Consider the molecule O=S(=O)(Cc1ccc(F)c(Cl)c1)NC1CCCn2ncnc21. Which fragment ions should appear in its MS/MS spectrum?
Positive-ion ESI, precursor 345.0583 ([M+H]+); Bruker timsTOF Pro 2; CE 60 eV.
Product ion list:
mz_values: [143.0067,107.0298,122.0720,108.0373,116.9909,83.0293,68.0500]
intensity_values: [100,22,17,13,6,4,2]
